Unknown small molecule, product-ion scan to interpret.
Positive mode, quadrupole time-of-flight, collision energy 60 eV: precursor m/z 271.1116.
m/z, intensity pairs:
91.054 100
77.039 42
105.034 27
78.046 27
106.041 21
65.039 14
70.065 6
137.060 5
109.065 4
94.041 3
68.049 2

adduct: [M+H]+
neutral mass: 270.1038
diagnostic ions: 77.039 = phenyl, 70.065 = pyrrolinium (proline/pyrrolidine immonium)
formula: C12H18N2O3S
groups: methoxy; secondary amine; sulfonamide; benzene ring; pyrrolidine
smiles: COc1ccc(S(=O)(=O)NC2CCNC2)cc1C
